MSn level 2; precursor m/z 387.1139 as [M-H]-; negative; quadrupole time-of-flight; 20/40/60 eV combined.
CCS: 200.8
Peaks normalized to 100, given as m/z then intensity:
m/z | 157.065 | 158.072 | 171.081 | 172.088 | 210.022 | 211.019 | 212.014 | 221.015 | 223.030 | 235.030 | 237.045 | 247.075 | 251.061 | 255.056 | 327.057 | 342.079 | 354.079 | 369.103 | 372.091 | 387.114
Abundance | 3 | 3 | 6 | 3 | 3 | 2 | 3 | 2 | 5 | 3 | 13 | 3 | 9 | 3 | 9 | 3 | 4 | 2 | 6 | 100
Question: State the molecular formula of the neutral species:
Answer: C18H20N4O4S
Question: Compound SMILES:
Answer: COc1ccc(C2CN(c3nc4cc(S(N)(=O)=O)ccc4[nH]3)CCO2)cc1
Question: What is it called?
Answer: 2-[2-(4-methoxyphenyl)morpholin-4-yl]-1H-1,3-benzodiazole-5-sulfonamide
